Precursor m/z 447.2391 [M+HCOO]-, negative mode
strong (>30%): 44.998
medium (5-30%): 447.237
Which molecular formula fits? C24H34O5
NPClassifier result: Terpenoids; Steroids
What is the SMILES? CC12CCC(O)CC1(O)CCC1C2CCC2(C)C(c3ccc(=O)oc3)CCC12O
Can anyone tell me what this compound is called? Telocinobufagin
What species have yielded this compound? Bufo bufo, Bufo gargarizans, Rhinella marina, Bufo bankorensis
Which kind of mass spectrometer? Orbitrap ID-X
CE: NCE 20%
